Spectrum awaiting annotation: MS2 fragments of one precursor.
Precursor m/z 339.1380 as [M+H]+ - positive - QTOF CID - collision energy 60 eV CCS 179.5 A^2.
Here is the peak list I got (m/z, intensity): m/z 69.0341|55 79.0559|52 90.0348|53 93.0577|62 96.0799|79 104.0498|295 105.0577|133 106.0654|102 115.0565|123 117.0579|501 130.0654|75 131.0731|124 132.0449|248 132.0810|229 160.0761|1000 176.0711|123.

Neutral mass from [M+H]+: 339.1380 - 1.0073 = 338.1307 Da.
Got 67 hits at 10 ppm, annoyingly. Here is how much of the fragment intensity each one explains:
C15H20FN4O2P -0.2 ppm, 100%
C16H20ClFN4O -0.7 ppm, 100%
C14H16F2N6O2 +1.3 ppm, 100%
C16H22N2O4S +2.1 ppm, 100%
C17H15FN6O +4.7 ppm, 100%
Although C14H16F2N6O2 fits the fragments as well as C16H22N2O4S does, the formula is C16H22N2O4S (+2.1 ppm, RDBE 7).
Which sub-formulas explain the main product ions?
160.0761 C10H10NO+, loss of C6H13NO3S
132.0810 C9H10N+, loss of C7H13NO4S
132.0449 C8H6NO+, loss of C8H17NO3S
131.0731 C9H9N+, loss of C7H14NO4S
117.0579 C8H7N+, loss of C8H16NO4S
106.0654 C7H8N+, loss of C9H15NO4S
105.0577 C7H7N+, loss of C9H16NO4S
104.0498 C7H6N+, loss of C9H17NO4S
96.0799 C6H10N+, loss of C10H13NO4S
These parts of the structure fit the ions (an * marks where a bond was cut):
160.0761 *c1ccc(N2CCCC2=O)cc1
96.0799 *CC1CN(*)CC1C
The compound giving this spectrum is 1-(4-{[(3S,4S)-3-(hydroxymethyl)-4-methylpyrrolidin-1-yl]sulfonyl}phenyl)pyrrolidin-2-one, C16H22N2O4S, SMILES O=C1CCCN1c1ccc(S(=O)(=O)N2CC(C)C(CO)C2)cc1.
